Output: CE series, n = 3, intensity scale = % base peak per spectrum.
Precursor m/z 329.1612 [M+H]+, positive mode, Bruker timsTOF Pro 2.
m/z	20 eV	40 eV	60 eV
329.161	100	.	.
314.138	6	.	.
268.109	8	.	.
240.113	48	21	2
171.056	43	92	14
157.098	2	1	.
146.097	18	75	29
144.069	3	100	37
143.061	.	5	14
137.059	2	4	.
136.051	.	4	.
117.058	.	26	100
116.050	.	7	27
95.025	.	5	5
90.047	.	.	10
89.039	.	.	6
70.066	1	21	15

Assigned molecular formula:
C17H20N4O3
Suggested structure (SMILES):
CON(C)C(=O)C1CCCN1C(=O)c1cncn1-c1ccccc1
